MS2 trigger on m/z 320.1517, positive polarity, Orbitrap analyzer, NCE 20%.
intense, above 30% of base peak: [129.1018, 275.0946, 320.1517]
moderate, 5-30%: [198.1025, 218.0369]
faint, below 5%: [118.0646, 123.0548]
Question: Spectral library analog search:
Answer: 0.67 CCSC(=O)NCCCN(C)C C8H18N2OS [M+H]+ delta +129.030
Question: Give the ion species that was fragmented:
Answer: [M+H]+
Question: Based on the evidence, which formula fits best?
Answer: C17H22ClN3O
Question: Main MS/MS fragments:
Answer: 275.0946 C15H16ClN2O+; 218.0369 C12H9ClNO+; 129.1018 C6H13N2O+; 123.0548 C6H7N2O+
Question: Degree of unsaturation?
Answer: 8
Question: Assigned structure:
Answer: CN(C)CCCNC(=O)c1cc(-c2ccc(Cl)cc2)cn1C
